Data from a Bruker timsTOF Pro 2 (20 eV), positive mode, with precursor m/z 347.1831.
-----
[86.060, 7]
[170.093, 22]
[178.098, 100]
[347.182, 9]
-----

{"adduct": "[M+H]+", "candidate_formulas": "C16H27F5S (+1.3 ppm), C16H22N6O3 (+1.4 ppm), C21H24F2O2 (+4.0 ppm), C16H22F4N4 (-6.5 ppm), C21H30S2 (-8.9 ppm); 49 CHNOPSFCl formulas within 10 ppm", "formula": "C16H22N6O3", "smiles": "Cc1noc(C2CC(O)CN2C(=O)Nc2ccc(C(C)(C)C)nn2)n1", "name": "(2R,4S)-N-(6-tert-butylpyridazin-3-yl)-4-hydroxy-2-(3-methyl-1,2,4-oxadiazol-5-yl)pyrrolidine-1-carboxamide"}
